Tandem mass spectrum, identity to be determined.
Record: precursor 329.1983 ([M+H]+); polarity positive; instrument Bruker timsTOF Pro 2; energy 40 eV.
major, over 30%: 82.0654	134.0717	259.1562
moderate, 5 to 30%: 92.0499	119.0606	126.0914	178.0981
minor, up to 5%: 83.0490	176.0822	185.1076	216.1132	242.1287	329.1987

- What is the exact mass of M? 328.1899
- Ion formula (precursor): C18H25N4O2+
- Formula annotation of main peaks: 259.1562 C14H19N4O+, 178.0981 C9H12N3O+, 134.0717 C7H8N3+, 126.0914 C7H12NO+, 82.0654 C5H8N+
- m/z 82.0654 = C5H8N+
- Loss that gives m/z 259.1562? C4H6O
- Which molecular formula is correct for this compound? C18H24N4O2
- How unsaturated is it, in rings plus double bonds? 9
- Groups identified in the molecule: amide; pyridine; piperidine
- Identify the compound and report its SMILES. Cc1cccc(-c2noc(CC3CCN(C(=O)C(C)C)CC3)n2)n1
